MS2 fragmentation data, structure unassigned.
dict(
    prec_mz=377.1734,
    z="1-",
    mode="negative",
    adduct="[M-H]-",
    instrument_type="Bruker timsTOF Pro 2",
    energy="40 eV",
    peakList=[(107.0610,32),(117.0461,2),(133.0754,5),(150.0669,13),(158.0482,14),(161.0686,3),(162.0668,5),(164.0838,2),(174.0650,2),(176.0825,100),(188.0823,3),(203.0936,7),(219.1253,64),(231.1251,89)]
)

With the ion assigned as [M-H]-, the free molecule has mass 377.1734 + 1.0073 = 378.1807.
Elemental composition C20H22N6O2 (+0.7 ppm, RDBE 13), picked from 82 formulas within 10 ppm.
Explained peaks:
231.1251 C12H15N4O-, loss of C8H6N2O
219.1253 C11H15N4O-, loss of C9H6N2O
203.0936 C10H11N4O-, loss of C10H10N2O
176.0825 C9H10N3O-, loss of C11H11N3O
162.0668 C8H8N3O-, loss of C12H13N3O
150.0669 C7H8N3O-, loss of C13H13N3O
133.0754 C8H9N2-, loss of C12H12N4O2
107.0610 C6H7N2-, loss of C14H14N4O2
Fragment-to-structure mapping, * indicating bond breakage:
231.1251 *CN1CCN(C(=O)c2cc(C3CC3)[nH]n2)CC1
219.1253 *N1CCN(C(=O)c2cc(C3CC3)[nH]n2)CC1
150.0669 *N(*)C(=O)c1cc(C2CC2)[nH]n1
107.0610 *c1cc(C2CC2)[nH]n1
Taken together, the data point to 1-(5-cyclopropyl-1H-pyrazole-3-carbonyl)-4-[(3-phenyl-1,2,4-oxadiazol-5-yl)methyl]piperazine (C20H22N6O2; O=C(c1cc(C2CC2)[nH]n1)N1CCN(Cc2nc(-c3ccccc3)no2)CC1).
